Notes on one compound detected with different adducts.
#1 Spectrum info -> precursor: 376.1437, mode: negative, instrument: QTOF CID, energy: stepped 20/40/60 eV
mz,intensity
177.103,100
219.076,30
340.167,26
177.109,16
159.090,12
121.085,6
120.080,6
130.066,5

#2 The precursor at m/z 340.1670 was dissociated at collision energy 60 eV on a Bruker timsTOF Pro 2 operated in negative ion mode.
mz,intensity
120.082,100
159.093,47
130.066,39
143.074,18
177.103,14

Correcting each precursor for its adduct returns 341.1743 from 376.1437 as [M+Cl]-, 341.1743 from 340.1670 as [M-H]-.
{"formula": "C19H23N3O3", "fragments": "from the [M+Cl]- precursor, 340.167 C19H22N3O3-; 219.076 C11H11N2O3-; 177.103 C10H13N2O-; 130.066 C9H8N-; 120.080 C8H10N-", "smiles": "c1ccc(OC)cc1CNC(=O)NCC(=O)Nc1c(C)cccc1C"}
